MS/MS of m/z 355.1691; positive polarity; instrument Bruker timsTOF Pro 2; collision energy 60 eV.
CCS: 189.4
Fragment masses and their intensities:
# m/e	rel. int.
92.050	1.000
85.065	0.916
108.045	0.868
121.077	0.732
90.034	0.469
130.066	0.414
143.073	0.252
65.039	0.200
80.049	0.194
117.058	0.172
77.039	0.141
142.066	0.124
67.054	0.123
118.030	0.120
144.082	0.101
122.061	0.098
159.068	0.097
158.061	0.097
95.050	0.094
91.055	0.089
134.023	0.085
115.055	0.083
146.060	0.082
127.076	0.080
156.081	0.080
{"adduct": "[M+H]+", "formula": "C17H26N2O4S", "smiles": "COC1(CC(=O)Nc2ccc(S(=O)(=O)N(C)C(C)C)cc2)CCC1"}
